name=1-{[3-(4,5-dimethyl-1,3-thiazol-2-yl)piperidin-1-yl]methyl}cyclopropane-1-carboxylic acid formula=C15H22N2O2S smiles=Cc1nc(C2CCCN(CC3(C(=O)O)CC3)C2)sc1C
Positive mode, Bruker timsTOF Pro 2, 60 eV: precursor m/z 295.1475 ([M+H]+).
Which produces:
m/z: 81.0340, 86.0191, 87.0268, 96.0813, 99.0447, 126.0380, 127.0454, 140.0540, 151.0458, 164.0541, 166.0693, 168.0856
RA: 101, 72, 153, 86, 152, 343, 180, 1000, 101, 89, 135, 143
CCS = 165.1
